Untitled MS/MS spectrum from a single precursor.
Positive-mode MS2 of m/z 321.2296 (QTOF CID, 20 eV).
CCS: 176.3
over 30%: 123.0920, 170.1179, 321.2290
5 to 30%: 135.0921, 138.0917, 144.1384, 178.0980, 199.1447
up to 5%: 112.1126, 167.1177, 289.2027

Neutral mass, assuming [M+H]+: 321.2296 - 1.0073 = 320.2223 Da.
Only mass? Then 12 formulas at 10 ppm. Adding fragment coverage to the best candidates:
C10H28N10S +1.3 ppm, 76%
C17H28N4O2 +3.4 ppm, 100%
C10H25FN10O +8.2 ppm, 46%
C22H28N2 -9.1 ppm, 47%
The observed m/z 289.2027 matches C16H25N4O+, which is contained in C17H28N4O2 and absent from C10H28N10S.
C17H28N4O2 was retained as the molecular formula: +3.4 ppm, RDBE 6, best fragment agreement.
The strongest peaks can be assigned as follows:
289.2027 C16H25N4O+, loss of methanol (CH4O)
199.1447 C10H19N2O2+, loss of C7H10N2
178.0980 C9H12N3O+, loss of C8H17NO
170.1179 C9H16NO2+, loss of C8H13N3
144.1384 C8H18NO+, loss of C9H11N3O
138.0917 C8H12NO+, loss of C9H17N3O
135.0921 C8H11N2+, loss of C9H18N2O2
123.0920 C7H11N2+, loss of C10H18N2O2
Fragment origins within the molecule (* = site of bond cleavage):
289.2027 *CC1CCCCN(C(=O)NCc2c(C3CC3)cnn2C)C1
199.1447 *CNC(=O)N1CCCCC(COC)C1
178.0980 *C(=O)NCc1c(C2CC2)cnn1C
170.1179 *C(=O)N1CCCCC(COC)C1
These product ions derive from COCC1CCCCN(C(=O)NCc2c(C3CC3)cnn2C)C1, molecular formula C17H28N4O2.
